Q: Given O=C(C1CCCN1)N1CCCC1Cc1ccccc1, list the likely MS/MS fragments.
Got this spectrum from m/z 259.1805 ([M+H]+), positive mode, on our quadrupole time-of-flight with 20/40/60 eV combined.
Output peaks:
162.128	100
70.066	91
259.181	42
91.055	23
117.071	7
145.102	7
115.055	3
68.050	2
